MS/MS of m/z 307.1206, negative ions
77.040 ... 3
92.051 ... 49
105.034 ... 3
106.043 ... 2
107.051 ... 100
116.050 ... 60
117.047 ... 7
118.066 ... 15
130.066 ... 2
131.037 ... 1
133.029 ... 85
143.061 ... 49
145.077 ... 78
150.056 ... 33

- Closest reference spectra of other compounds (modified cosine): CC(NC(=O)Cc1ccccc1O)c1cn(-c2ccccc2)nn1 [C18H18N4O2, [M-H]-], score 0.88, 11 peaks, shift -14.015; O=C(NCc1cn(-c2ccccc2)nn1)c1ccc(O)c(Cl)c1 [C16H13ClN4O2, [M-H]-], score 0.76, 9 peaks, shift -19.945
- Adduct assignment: [M-H]-
- Neutral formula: C17H16N4O2
- Major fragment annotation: 150.056 C8H8NO2-; 143.061 C9H7N2-; 133.029 C8H5O2-; 118.066 C8H8N-; 116.050 C8H6N-; 107.051 C7H7O-
- Give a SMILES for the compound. c1cccc(-n2cc(CNC(=O)Cc3ccccc3O)nn2)c1
- Instrument: Bruker timsTOF Pro 2
- Collision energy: 40 eV
- Collision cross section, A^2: 170.8
